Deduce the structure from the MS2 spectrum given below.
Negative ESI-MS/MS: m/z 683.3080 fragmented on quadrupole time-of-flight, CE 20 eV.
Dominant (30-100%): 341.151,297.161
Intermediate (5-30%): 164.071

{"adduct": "[2M-H]-", "fragments": "341.151 C19H21N2O4-; 297.161 C18H21N2O2-; 164.071 C9H10NO2-", "formula": "C19H22N2O4", "rdbe": "10", "smiles": "Cc1noc(C)c1C(C)CC(=O)N1CCC(C(=O)O)c2ccccc21"}
